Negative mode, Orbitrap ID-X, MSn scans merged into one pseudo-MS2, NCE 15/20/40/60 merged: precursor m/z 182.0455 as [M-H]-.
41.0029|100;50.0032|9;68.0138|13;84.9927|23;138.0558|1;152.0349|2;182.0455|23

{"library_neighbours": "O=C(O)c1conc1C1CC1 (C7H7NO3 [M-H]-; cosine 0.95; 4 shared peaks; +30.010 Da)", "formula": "C8H9NO4", "smiles": "O1CC(C)(c2nocc2C(=O)O)C1", "name": "3-(3-methyloxetan-3-yl)-1,2-oxazole-4-carboxylic acid"}
